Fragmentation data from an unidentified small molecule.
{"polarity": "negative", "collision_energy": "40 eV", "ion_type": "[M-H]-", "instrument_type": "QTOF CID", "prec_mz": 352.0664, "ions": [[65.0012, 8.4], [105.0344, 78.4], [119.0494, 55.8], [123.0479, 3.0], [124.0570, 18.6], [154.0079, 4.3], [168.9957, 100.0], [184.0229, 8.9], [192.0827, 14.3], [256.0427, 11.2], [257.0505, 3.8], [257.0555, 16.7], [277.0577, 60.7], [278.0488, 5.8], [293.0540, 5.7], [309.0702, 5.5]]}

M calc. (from [M-H]-): 352.0664 + 1.0073 = 353.0737 Da
Accurate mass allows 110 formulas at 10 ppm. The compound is C16H16FNO5S (+1.0 ppm, 9 rings plus double bonds).
Fragment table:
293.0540 C14H12FNO3S-, loss of C2H3O2
256.0427 C14H10NO2S-, loss of C2H5FO3
168.9957 C7H5O3S-, loss of C9H10FNO2
124.0570 C7H7FN-, loss of C9H8O5S
119.0494 C8H7O-, loss of C8H8FNO4S
105.0344 C7H5O-, loss of C9H10FNO4S
Suggested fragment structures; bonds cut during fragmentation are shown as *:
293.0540 *c1ccc(OC)c(S(=O)(=O)Nc2cc(C)ccc2F)c1
168.9957 *c1ccc(OC)c(S(*)(=O)=O)c1
124.0570 *Nc1cc(C)ccc1F
119.0494 *Cc1ccc(OC)c(*)c1
The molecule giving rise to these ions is COc1ccc(CC(=O)O)cc1S(=O)(=O)Nc1cc(C)ccc1F (C16H16FNO5S).
